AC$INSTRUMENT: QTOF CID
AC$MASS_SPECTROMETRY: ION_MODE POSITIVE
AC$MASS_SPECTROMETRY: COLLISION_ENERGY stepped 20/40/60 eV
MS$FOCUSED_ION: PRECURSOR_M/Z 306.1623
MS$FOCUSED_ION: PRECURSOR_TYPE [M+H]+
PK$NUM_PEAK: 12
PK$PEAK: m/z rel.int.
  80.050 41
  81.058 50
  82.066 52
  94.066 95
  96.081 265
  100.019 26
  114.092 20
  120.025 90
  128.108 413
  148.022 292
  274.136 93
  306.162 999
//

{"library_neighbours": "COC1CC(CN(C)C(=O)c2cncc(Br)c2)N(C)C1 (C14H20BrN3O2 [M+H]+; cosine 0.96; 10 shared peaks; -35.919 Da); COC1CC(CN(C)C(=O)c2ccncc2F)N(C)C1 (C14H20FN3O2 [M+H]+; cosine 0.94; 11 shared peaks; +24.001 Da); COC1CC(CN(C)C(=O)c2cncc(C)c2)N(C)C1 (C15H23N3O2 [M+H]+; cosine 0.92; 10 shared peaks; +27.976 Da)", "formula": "C16H20FN3O2", "fragments": "148.022 C8H3FNO+, 128.108 C7H14NO+, 96.081 C6H10N+", "rdbe": "8", "smiles": "COC1CC(CN(C)C(=O)c2ccc(F)c(C#N)c2)N(C)C1", "name": "3-cyano-4-fluoro-N-{[(2S,4S)-4-methoxy-1-methylpyrrolidin-2-yl]methyl}-N-methylbenzamide"}
